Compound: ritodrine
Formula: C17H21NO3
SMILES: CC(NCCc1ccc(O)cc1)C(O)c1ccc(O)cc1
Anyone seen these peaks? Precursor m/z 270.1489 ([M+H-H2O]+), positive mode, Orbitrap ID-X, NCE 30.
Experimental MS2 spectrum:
93.0695 / 4 <C7H9+>; 121.0645 / 100 <C8H9O+>; 133.0647 / 2 <C9H9O+>; 150.0912 / 53 <C9H12NO+>; 270.1496 / 9 <C17H20NO2+>
